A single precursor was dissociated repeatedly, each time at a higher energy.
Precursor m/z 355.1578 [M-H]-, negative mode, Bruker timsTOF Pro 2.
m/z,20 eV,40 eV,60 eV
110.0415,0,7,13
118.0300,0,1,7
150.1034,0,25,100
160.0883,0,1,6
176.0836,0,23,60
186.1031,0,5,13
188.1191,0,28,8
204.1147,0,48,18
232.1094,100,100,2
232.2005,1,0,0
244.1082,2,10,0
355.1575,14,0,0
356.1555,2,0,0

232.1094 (C12H14N3O2-) dominates at low energy and 150.1034 (C8H12N3-) at high energy.
Question: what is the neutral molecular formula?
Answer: C19H21FN4O2
Question: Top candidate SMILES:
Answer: O=C(Nc1cc(C2CCCC2)[nH]n1)C1CC(=O)N(c2ccccc2F)C1
